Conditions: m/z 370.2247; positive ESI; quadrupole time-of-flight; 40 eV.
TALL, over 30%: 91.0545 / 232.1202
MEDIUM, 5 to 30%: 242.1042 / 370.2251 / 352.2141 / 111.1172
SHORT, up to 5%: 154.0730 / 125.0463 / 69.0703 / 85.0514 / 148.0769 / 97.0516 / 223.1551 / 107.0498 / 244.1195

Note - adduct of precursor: [M+H]+. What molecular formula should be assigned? C20H27N5O2. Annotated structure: CC1(C)CCCC(C(=O)Nc2ncn(CC(=O)NCc3ccccc3)n2)C1.
